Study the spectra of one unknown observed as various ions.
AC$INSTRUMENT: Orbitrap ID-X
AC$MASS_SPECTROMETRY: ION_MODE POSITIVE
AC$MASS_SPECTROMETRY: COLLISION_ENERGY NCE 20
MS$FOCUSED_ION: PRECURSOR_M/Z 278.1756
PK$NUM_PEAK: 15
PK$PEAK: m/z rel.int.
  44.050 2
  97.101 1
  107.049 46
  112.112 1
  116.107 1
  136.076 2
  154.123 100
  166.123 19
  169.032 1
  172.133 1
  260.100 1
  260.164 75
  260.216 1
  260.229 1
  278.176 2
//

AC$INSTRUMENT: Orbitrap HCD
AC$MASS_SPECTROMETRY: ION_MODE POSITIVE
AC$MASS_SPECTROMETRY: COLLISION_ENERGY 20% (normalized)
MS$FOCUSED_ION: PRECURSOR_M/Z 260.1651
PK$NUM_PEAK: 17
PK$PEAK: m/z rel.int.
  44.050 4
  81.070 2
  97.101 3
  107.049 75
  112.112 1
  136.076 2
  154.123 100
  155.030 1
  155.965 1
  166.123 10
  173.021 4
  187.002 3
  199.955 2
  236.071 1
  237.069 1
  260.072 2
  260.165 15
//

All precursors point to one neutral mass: 277.1683 from 278.1756 as [M+H]+, 277.1684 from 260.1651 as [M+H-H2O]+.
Q: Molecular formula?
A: C16H23NO3
Q: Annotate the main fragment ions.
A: from the [M+H-H2O]+ precursor, 166.123 C10H16NO+; 154.123 C9H16NO+; 107.049 C7H7O+; 97.101 C7H13+; 44.050 C2H6N+
Q: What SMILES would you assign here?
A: CN(Cc1ccc(O)cc1)C(=O)CC1(O)CCCCC1
